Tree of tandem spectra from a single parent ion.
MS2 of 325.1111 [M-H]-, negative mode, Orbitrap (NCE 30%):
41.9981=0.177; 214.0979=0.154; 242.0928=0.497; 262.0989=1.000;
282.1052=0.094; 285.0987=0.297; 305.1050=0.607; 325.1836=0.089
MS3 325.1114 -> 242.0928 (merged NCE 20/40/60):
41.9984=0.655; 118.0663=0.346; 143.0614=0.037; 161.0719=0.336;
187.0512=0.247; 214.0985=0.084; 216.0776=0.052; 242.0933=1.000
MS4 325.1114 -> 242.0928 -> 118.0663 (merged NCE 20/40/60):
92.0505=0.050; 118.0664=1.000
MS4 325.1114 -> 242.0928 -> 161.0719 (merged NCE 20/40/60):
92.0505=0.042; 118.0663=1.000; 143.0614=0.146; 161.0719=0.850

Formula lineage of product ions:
C14H15F2N4O3- -(CH3F2NO)-> C13H12N3O2- -(C5H4N2O2)-> C8H8N-
C14H15F2N4O3- -(CH3F2NO)-> C13H12N3O2- -(C4H3NO)-> C9H9N2O-
1. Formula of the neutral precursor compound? C14H16F2N4O3
2. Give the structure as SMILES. NC(CC(F)F)C(=O)Nc1ccc(C2CC(=O)NC(=O)N2)cc1
